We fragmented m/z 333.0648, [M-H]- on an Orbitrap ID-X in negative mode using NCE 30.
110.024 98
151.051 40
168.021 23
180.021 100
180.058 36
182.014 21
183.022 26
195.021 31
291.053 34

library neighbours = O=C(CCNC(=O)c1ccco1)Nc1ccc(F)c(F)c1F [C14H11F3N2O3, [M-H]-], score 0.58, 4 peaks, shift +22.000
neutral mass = 334.0720
formula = C16H15ClN2O4
precursor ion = C16H14ClN2O4-
fragments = 180.058 C10H11ClN-; 151.051 C7H7N2O2-; 110.024 C5H4NO2-
smiles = O=C(NCCN1Cc2cc(Cl)ccc2OCC1=O)c1ccoc1
